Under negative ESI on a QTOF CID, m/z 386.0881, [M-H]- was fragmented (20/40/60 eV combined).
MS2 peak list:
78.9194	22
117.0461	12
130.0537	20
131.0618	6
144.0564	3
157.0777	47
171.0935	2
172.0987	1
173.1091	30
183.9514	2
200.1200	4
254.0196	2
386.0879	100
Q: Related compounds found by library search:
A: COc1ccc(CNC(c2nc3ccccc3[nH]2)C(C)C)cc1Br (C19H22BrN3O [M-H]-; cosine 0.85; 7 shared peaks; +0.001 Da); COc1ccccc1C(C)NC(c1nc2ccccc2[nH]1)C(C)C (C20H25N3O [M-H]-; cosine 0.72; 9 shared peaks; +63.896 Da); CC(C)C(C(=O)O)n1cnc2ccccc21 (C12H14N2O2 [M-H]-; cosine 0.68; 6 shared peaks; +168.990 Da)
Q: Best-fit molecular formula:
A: C19H22BrN3O
Q: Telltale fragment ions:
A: 78.9194 = bromide
Q: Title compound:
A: [1-(1H-1,3-benzodiazol-2-yl)-2-methylpropyl][(5-bromo-2-methoxyphenyl)methyl]amine
Q: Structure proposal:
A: c1(C(NCc2cc(Br)ccc2OC)C(C)C)nc2ccccc2[nH]1
